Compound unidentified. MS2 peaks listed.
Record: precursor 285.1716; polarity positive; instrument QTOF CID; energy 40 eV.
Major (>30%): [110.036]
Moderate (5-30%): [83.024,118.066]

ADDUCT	[M+H]+
FORMULA	C16H20N4O
GROUPS	amide; benzene ring
SMILES	Cn1ncc(C(=O)N2CC(C(C)(C)C)c3ccccc32)n1
